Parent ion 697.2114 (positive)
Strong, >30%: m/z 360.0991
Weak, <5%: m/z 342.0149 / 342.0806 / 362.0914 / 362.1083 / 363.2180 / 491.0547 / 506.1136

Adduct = [2M+Na]+
Formula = C15H19N3O4S
Fragments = 360.0991 C15H19N3NaO4S+
Instrument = Bruker timsTOF Pro 2
Collision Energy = 40 eV
Ccs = 239.9
